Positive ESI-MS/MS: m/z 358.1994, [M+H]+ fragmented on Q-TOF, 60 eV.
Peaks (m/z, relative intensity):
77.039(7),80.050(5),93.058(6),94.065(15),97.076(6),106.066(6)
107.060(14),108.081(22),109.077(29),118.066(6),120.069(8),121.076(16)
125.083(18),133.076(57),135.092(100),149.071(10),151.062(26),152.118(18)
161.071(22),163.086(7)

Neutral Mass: 357.1913
Formula: C17H23N7O2
Precursor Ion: C17H24N7O2+
Groups: amide; lactam; pyrazole
Smiles: C1C(=O)N(CC)C(c2cnn(C)c2C)C1C(=O)Nc1nncn1C1CC1
